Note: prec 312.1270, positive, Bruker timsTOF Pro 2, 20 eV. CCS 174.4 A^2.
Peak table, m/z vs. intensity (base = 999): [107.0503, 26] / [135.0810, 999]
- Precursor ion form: [M+H]+
- Determine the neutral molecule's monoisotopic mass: 311.1191
- Possible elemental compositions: C15H21NO4S (+1.9 ppm), C17H23Cl2N (-3.3 ppm), C12H19F2NO6 (+5.4 ppm), C13H18FN5OS (-6.1 ppm); 35 CHNOPSFCl formulas within 10 ppm
- Top-ranked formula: C15H21NO4S
- Assigned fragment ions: 135.0810 C9H11O+
- Suggested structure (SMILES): CCOc1cccc(CNC(=O)C2CCCCS2(=O)=O)c1
